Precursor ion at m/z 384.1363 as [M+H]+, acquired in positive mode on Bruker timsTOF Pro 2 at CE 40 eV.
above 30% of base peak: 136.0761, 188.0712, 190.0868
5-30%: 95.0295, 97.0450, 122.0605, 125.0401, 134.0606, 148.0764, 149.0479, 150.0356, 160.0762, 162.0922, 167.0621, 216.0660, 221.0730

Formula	C20H18FN3O4
Name	4-{3-[(3-fluorophenoxy)methyl]-1,2,4-oxadiazol-5-yl}-1-(4-methoxyphenyl)pyrrolidin-2-one
Smiles	c1(N2CC(c3nc(COc4cccc(F)c4)no3)CC2=O)ccc(OC)cc1
